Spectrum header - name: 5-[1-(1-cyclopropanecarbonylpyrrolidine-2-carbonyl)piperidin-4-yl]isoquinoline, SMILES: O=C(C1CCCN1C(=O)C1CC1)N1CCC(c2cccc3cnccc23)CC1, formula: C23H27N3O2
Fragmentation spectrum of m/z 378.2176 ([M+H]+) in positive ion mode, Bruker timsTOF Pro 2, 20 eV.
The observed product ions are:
# high
138.092; 166.087; 378.218
# low
70.065
Collision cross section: 192.1
